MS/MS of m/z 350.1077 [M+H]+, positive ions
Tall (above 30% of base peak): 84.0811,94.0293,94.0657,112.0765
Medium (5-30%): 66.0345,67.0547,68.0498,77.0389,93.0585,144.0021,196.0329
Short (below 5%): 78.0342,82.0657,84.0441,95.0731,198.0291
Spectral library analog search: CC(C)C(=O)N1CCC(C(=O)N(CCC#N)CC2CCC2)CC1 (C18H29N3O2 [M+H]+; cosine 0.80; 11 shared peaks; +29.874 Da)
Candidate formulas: C17H17ClFN3O2 (+3.1 ppm), C10H14ClF2N9O (+7.5 ppm), C10H22F2N3O4PS (-9.3 ppm); 85 CHNOPSFCl formulas within 10 ppm
Formula: C17H17ClFN3O2
Fragment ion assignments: 144.0021 C6H4ClFN+, 112.0765 C6H10NO+, 94.0293 C5H4NO+, 84.0811 C5H10N+, 77.0389 C6H5+
Please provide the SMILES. C1CC(C(=O)Nc2ccc(F)c(Cl)c2)CCN1C(=O)c1ccc[nH]1
Compound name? N-(3-chloro-4-fluorophenyl)-1-(1H-pyrrole-2-carbonyl)piperidine-4-carboxamide
Instrument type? Bruker timsTOF Pro 2
Collision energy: 60 eV
Collision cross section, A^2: 180.8
